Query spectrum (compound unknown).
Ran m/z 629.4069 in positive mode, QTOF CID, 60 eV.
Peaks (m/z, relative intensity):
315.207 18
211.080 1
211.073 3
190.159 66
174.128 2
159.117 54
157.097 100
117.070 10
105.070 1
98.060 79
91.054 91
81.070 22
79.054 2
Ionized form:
[2M+H]+
Annotated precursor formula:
C38H53N4O4+
Major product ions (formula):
315.207 C19H27N2O2+, 190.159 C13H20N+, 159.117 C12H15+, 157.097 C7H13N2O2+, 117.070 C9H9+, 98.060 C5H8NO+, 91.054 C7H7+, 81.070 C6H9+
m/z 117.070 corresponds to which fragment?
C9H9+
Formula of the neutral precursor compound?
C19H26N2O2
In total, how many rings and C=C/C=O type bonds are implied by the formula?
8
Resolved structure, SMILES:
CN(C(=O)C1CCCC(=O)N1)C1CCCCC1c1ccccc1
